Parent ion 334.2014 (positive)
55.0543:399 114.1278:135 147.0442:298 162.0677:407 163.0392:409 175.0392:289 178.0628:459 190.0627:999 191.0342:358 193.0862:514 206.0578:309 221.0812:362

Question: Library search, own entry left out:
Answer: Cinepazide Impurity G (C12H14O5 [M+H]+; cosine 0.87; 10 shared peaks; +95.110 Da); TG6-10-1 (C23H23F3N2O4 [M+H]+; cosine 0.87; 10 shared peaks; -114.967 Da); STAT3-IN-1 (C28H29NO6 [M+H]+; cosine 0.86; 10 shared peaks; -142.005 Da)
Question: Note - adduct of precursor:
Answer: [M+H]+
Question: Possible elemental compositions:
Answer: C19H27NO4 (+0.3 ppm), C14H28ClN5O2 (+2.9 ppm), C13H28N5O3P (+3.4 ppm); 12 CHNOPSFCl formulas within 5 ppm
Question: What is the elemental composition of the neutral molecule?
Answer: C19H27NO4
Question: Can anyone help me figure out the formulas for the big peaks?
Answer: 193.0862 C11H13O3+; 190.0627 C11H10O3+; 178.0628 C10H10O3+
Question: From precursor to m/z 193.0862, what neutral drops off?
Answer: C8H15NO
Question: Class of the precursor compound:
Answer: Phenylpropanoids and polyketides > Cinnamic acids and derivatives
Question: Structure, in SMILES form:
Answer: COc1cc(C=CC(=O)N2CCCCCCC2)cc(OC)c1OC
Question: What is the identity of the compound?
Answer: Cinoctramide
Question: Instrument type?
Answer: Orbitrap ID-X
Question: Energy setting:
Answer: NCE 60
